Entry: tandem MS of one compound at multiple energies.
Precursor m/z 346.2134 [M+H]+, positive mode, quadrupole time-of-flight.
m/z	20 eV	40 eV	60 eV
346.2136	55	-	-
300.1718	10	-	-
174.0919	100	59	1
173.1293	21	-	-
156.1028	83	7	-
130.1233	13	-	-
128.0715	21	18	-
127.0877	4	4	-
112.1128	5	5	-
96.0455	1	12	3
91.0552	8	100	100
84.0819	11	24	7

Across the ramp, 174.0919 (C11H12NO+) is the base peak at the low end and 91.0552 (C7H7+) at the high end.
{"fragments": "300.1718 C17H22N3O2+, 174.0919 C11H12NO+, 173.1293 C8H17N2O2+, 156.1028 C8H14NO2+, 130.1233 C7H16NO+, 128.0715 C6H10NO2+, 96.0455 C5H6NO+, 91.0552 C7H7+", "formula": "C19H27N3O3", "smiles": "CCOC1CCN(C(=O)NC2CC(=O)N(Cc3ccccc3)C2)CC1"}
